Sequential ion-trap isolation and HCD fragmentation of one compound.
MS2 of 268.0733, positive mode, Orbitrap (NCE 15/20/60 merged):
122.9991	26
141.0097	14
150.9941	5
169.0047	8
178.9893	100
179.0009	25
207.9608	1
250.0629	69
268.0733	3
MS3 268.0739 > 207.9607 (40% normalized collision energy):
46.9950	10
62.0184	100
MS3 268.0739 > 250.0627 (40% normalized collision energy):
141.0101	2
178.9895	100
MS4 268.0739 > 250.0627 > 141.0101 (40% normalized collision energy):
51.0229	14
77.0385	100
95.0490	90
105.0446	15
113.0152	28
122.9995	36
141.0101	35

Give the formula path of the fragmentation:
C13H15ClNO3+ -(H2O)-> C13H13ClNO2+
1. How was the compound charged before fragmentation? [M+H]+
2. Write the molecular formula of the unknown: C13H14ClNO3
3. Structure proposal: CC(C)(O)CNC(=O)c1ccc(Cl)c2occc12
